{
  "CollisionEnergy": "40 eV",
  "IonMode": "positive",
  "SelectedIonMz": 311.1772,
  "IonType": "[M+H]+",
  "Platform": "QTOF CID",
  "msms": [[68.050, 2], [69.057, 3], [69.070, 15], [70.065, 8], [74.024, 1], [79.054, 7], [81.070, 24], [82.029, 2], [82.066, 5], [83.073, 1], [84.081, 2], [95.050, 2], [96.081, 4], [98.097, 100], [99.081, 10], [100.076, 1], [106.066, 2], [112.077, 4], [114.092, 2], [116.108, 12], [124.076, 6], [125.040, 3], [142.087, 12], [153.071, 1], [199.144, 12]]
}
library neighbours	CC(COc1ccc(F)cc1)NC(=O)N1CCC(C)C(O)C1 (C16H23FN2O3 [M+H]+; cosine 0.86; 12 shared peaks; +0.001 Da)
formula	C16H23FN2O3
fragments	199.144 C10H19N2O2+; 142.087 C7H12NO2+; 116.108 C6H14NO+; 99.081 C6H11O+; 98.097 C6H12N+; 81.070 C6H9+; 70.065 C4H8N+; 69.070 C5H9+
smiles	CC(COc1ccc(F)cc1)NC(=O)N1CCC(C(C)O)C1
